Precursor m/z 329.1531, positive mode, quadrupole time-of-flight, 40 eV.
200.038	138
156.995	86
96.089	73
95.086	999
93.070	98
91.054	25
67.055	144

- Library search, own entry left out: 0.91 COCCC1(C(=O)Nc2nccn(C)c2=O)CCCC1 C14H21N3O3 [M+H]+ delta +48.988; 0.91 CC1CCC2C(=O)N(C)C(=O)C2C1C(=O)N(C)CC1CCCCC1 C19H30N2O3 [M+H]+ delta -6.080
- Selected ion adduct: [M+H]+
- Neutral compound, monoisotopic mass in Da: 328.1457
- Give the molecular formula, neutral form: C15H24N2O4S
- Structural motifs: alcohol, secondary amine, sulfonamide, benzene ring
- Structure, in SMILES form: NS(=O)(=O)c1ccc(OCCNC2(CCO)CCCC2)cc1
